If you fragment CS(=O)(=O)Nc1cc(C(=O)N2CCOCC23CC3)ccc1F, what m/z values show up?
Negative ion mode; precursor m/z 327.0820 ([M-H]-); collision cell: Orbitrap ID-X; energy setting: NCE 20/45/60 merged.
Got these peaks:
63.962;2 [O2S-]
76.970;12 [CHO2S-]
110.041;5 [C6H5FN-]
136.020;3 [C7H3FNO-]
154.030;6
197.071;6 [C12H9N2O-]
221.073;2 [C11H10FN2O2-]
247.088;2 [C13H12FN2O2-]
248.096;13 [C13H13FN2O2-]
249.104;19 [C13H14FN2O2-]
327.082;100 [C14H16FN2O4S-]
